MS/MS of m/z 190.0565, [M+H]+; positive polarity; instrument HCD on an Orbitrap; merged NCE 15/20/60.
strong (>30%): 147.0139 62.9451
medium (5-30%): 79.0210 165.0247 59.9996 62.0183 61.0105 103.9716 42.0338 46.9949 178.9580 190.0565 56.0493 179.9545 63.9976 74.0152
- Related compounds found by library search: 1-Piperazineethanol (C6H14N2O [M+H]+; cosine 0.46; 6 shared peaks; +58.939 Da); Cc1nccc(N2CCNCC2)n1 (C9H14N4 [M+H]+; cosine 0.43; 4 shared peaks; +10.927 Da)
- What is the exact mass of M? 189.0490
- Give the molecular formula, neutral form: C6H12N3PS
- What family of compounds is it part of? Organic acids and derivatives > Organic thiophosphoric acids and derivatives
- Structure, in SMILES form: S=P(N1CC1)(N1CC1)N1CC1
- Name: thiotepa
